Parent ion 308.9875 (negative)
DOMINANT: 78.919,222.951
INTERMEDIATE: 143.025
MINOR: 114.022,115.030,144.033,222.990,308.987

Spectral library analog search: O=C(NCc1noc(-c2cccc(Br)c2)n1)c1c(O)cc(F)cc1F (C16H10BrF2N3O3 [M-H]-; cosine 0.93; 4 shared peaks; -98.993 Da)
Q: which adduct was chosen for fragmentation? [M-H]-
Provide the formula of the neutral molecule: C12H11BrN2O3
Can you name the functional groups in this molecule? carboxylic acid, benzene ring, pyrimidine, aryl bromide
Suggested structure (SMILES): CC(Cn1cnc2ccc(Br)cc2c1=O)C(=O)O
Which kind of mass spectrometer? Orbitrap ID-X, MSn scans merged into one pseudo-MS2
Energy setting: stepped or merged NCE 15/20/40/60
